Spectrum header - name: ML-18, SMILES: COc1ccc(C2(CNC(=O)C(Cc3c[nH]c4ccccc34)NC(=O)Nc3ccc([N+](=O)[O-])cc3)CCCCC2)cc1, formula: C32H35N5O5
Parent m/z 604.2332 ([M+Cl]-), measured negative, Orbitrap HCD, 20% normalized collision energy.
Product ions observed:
+++ (>30%): 430.2120
++ (5-30%): 301.1553 [C17H21N2O3-]; 137.0351 [C6H5N2O2-]
+ (<5%): 604.2316; 568.2552 [C32H34N5O5-]
